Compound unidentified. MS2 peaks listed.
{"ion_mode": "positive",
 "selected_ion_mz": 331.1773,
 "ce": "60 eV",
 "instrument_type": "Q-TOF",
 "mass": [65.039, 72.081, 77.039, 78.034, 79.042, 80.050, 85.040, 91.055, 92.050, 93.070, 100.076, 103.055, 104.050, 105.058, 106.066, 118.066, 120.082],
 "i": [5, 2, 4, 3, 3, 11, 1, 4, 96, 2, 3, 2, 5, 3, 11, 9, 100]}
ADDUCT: [M+H]+
FORMULA: C17H22N4O3
NAME: 2-methyl-1-[(2R,6R)-2-methyl-6-(5-methyl-1,3,4-oxadiazol-2-yl)morpholin-4-yl]-2-(pyridin-3-yl)propan-1-one
SMILES: Cc1nnc(C2CN(C(=O)C(C)(C)c3cccnc3)CC(C)O2)o1
